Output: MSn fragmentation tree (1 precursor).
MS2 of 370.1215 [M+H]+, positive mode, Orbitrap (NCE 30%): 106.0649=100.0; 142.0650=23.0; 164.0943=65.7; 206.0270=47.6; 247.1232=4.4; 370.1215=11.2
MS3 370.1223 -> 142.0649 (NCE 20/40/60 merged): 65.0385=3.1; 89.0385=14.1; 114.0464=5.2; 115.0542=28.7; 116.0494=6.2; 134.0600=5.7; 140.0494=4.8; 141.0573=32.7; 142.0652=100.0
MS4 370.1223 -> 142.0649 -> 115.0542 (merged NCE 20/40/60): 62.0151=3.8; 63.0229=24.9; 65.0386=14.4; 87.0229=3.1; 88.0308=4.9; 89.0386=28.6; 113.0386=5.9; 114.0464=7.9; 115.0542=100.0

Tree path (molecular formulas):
C19H20N3O3S+ -(C9H12N2O3S)-> C10H8N+ -(CHN)-> C9H7+
Write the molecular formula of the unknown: C19H19N3O3S. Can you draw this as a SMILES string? CNC(=O)Cc1ccc(NS(=O)(=O)c2c(C)ccc3cccnc23)cc1.
